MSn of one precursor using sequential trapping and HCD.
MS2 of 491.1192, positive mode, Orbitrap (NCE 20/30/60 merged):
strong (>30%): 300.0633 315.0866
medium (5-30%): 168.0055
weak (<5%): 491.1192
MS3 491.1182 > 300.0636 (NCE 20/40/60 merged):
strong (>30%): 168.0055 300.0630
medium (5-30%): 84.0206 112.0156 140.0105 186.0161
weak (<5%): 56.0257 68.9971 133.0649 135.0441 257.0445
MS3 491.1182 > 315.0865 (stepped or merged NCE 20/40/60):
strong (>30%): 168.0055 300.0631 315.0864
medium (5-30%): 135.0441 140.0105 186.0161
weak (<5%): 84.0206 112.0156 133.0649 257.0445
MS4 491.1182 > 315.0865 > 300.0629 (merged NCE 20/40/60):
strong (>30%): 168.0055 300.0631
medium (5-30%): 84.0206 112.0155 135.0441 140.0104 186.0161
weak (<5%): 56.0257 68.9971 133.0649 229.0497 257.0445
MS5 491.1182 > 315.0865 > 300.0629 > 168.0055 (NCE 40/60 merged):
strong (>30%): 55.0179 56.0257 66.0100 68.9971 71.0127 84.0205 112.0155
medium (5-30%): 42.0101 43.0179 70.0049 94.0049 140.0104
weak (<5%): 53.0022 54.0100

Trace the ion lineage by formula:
C23H23O12+ -(C7H11O6)-> C16H12O6+
C23H23O12+ -(C6H8O6)-> C17H15O6+ -(CH3)-> C16H12O6+
Q: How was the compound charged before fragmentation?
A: [M+H]+
Q: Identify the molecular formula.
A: C23H22O12
Q: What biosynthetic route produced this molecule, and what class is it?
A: Shikimates and Phenylpropanoids / Flavonoids / Flavones
Q: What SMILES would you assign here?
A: c1(=O)cc(-c2ccc(OC)cc2)oc2cc(OC3OC(C(=O)O)C(O)C(O)C3O)c(OC)c(O)c12
Q: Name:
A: Comanthoside B
Q: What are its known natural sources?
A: Comanthosphace japonica
